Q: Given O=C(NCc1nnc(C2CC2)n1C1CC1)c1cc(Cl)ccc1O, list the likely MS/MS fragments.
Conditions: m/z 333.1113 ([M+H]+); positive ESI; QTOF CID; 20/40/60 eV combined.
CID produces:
strong (>30%): 162.1029 [C9H12N3+] 179.1296 [C9H15N4+] 333.1120 [C16H18ClN4O2+]
medium (5-30%): 93.0467 99.0000 [C5H4Cl+] 110.0716 [C5H8N3+] 122.0717 [C6H8N3+] 137.0826 [C6H9N4+] 150.1029 [C8H12N3+] 154.9899 [C7H4ClO2+]
weak (<5%): 126.9947 [C6H4ClO+] 134.0716 [C7H8N3+]
